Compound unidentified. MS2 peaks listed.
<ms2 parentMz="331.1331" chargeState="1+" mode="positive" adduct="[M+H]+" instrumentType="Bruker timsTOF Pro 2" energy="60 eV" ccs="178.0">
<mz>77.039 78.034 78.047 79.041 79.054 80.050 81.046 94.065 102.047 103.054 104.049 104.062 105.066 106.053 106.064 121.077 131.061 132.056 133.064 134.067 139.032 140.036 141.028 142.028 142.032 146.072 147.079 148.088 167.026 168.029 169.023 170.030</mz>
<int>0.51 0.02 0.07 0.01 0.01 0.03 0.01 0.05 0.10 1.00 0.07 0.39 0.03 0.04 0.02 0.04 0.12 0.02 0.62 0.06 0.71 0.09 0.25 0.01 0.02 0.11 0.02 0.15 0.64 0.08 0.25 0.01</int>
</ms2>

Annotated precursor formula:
C17H20ClN4O+
Label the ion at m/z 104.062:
C8H8+
What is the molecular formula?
C17H19ClN4O
Rings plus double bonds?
10
Substructure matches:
amide; benzene ring; pyrrolidine; aryl chloride
Putative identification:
6-[1-(2-chloro-4,5-dimethylbenzoyl)pyrrolidin-2-yl]pyridazin-3-amine
Q: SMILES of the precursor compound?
O=C(c1cc(C)c(C)cc1Cl)N1CCCC1c1ccc(N)nn1
